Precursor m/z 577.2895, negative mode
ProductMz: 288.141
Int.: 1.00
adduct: [2M-H]-
formula: C14H21F2NO3
fragments: 288.141 C14H20F2NO3-
instrument: Bruker timsTOF Pro 2
collision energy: 20 eV
ccs: 235.5
